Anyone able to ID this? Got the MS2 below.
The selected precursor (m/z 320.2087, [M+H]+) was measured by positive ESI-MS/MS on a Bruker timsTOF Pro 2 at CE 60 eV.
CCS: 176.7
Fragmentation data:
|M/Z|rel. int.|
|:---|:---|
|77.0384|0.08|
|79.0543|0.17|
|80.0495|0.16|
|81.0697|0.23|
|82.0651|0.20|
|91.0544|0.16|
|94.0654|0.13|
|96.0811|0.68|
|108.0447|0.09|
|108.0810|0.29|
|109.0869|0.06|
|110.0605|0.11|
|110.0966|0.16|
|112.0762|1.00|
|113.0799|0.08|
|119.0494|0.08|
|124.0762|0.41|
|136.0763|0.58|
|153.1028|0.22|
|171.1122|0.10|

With [M+H]+ as the ion type, we get M = 320.2087 - 1.0073 = 319.2014.
The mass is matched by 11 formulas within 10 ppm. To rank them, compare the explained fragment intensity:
C16H25N5O2 +1.9 ppm, 98%
C11H23F2N9 -9.5 ppm, 98%
C14H24F3N5 +9.5 ppm, 97%
C11H26ClN9 +4.6 ppm, 94%
Fragment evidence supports C16H25N5O2 and C11H23F2N9 equally; accepted formula C16H25N5O2 at +1.9 ppm with RDBE 7.
Diagnostic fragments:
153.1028 C8H13N2O+, loss of C8H13N3O
136.0763 C8H10NO+, loss of C8H16N4O
124.0762 C7H10NO+, loss of C9H16N4O
112.0762 C6H10NO+, loss of C10H16N4O
108.0810 C7H10N+, loss of C9H16N4O2
96.0811 C6H10N+, loss of C10H16N4O2
82.0651 C5H8N+, loss of C11H18N4O2
81.0697 C6H9+, loss of C10H17N5O2
79.0543 C6H7+, loss of C10H19N5O2
We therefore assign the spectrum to NC(=O)CC1(O)CCCN(Cc2nnc(C3CC3)n2C2CC2)C1, a compound of formula C16H25N5O2.
